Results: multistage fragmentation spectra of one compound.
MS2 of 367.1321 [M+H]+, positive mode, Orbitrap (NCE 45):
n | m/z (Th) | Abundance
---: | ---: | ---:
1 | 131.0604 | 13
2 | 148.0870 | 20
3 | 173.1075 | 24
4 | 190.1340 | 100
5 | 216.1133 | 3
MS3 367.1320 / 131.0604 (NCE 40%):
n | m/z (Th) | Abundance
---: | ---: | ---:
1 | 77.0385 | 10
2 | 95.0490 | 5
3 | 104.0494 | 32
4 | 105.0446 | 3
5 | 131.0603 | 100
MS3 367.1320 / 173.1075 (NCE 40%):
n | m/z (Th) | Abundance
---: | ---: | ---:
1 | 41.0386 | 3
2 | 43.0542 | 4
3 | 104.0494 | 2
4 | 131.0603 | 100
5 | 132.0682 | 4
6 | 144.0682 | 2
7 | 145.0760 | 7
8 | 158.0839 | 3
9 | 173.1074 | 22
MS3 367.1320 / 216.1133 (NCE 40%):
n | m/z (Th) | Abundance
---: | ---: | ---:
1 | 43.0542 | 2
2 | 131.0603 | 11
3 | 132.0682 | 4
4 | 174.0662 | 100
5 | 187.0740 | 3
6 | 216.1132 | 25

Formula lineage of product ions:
C20H20ClN4O+, minus C12H13ClN2O gives C8H7N2+
C20H20ClN4O+, minus C9H7ClN2O gives C11H13N2+
C20H20ClN4O+, minus C8H6ClN gives C12H14N3O+
1. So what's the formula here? C20H19ClN4O
2. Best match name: 5-CHLORO-N-[(1-PROPYL-1H-1,3-BENZODIAZOL-5-YL)METHYL]-1H-INDOLE-2-CARBOXAMIDE
3. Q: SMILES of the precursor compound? CCCn1cnc2cc(CNC(=O)c3cc4cc(Cl)ccc4[nH]3)ccc21
